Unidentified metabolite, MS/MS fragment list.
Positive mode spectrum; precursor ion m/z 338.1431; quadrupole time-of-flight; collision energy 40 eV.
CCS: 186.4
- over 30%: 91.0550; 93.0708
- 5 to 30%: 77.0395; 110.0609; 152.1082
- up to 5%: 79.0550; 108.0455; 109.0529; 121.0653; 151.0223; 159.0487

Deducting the [M+H]+ adduct from the precursor gives 338.1431 - 1.0073 = 337.1358 Da.
Mass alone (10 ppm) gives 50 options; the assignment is C17H23NO4S, error +3.1 ppm, RDBE 7.
Given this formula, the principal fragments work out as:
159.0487 C7H11O2S+, loss of C10H13NO2
152.1082 C9H14NO+, loss of C8H10O3S
110.0609 C6H8NO+, loss of C11H16O3S
93.0708 C7H9+, loss of C10H15NO4S
91.0550 C7H7+, loss of C10H17NO4S
77.0395 C6H5+, loss of C11H19NO4S; phenyl
Interpreted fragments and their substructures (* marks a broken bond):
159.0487 *C1CC12CCS(=O)(=O)CC2
152.1082 *Nc1ccc(OC(C)C)cc1
77.0395 *c1ccc(*)cc1
Pretty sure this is 6,6-dioxo-N-[4-(propan-2-yloxy)phenyl]-6lambda6-thiaspiro[2.5]octane-1-carboxamide, C17H23NO4S, SMILES CC(C)Oc1ccc(NC(=O)C2CC23CCS(=O)(=O)CC3)cc1.
